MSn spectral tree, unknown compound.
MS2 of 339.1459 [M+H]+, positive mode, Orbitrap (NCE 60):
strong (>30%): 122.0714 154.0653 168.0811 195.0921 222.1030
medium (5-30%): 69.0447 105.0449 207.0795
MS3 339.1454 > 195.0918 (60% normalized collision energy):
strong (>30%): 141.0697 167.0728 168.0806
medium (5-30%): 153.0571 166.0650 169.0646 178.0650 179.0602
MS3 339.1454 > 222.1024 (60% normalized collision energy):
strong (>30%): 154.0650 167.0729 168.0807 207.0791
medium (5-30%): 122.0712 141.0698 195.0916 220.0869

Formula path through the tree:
C18H19N4O3+ -(C5H8N2O3)-> C13H11N2+
C18H19N4O3+ -(C4H7NO3)-> C14H12N3+
FORMULA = C18H18N4O3
SMILES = O=C(O)CCC(=O)N1CCc2[nH]cnc2C1c1cccc2[nH]ccc12
